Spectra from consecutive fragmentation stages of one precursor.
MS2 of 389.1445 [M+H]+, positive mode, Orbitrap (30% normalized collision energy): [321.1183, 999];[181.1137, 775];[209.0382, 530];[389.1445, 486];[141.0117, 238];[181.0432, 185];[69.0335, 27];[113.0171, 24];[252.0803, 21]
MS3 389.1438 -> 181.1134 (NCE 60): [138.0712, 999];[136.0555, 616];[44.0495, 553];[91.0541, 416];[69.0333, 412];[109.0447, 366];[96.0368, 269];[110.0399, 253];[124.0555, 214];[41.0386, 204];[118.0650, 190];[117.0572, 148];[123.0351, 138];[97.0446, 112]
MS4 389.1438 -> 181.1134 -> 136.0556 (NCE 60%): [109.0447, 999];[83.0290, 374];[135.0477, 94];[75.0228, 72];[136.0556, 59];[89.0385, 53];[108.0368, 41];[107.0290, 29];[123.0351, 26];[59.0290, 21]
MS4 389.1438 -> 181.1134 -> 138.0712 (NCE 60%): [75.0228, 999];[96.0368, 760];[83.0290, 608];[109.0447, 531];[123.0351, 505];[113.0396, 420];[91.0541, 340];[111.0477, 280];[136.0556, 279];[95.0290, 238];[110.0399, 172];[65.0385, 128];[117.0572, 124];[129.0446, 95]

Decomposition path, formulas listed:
C19H22FN4O2S+ -(C9H8N2O2S)-> C10H14FN2+ -(C2H7N)-> C8H7FN+
C19H22FN4O2S+ -(C9H8N2O2S)-> C10H14FN2+ -(C2H5N)-> C8H9FN+
So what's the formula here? C19H21FN4O2S
Write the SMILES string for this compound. c1cc(N2CCN(C(=O)Cc3csc(NC(=O)C4CC4)n3)CC2)ccc1F
